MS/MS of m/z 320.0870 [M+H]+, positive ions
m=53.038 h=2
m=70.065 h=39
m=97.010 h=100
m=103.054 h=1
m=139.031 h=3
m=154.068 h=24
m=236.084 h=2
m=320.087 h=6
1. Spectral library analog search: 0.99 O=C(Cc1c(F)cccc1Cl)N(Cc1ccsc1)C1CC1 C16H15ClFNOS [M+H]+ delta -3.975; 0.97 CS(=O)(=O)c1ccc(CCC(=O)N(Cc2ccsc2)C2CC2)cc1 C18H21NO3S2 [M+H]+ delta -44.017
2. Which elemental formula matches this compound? C17H18ClNOS
3. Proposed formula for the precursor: C17H19ClNOS+
4. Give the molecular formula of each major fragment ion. 154.068 C8H12NS+; 97.010 C5H5S+; 70.065 C4H8N+
5. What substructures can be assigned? amide; benzene ring; thiophene; aryl chloride
6. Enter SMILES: O=C(CCc1cccc(Cl)c1)N(Cc1ccsc1)C1CC1
7. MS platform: Orbitrap ID-X
8. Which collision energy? NCE 20/30/60 merged
